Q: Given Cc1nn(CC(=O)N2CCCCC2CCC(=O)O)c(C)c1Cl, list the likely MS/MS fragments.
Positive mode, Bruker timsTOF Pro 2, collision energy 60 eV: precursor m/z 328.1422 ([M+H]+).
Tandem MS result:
75.0002 (4), 77.0390 (10, C6H5+), 79.0544 (6, C6H7+), 80.0500 (10, C5H6N+), 81.0577 (10, C5H7N+), 82.0652 (2, C5H8N+), 89.0163 (3), 95.0863 (2, C7H11+), 102.0112 (18), 107.0607 (4, C6H7N2+), 108.0679 (3, C6H8N2+), 110.0963 (2, C7H12N+), 116.0265 (19), 138.0925 (3, C8H12NO+), 140.1072 (10, C8H14NO+), 143.0375 (100, C6H8ClN2+)
Collision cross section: 173.7
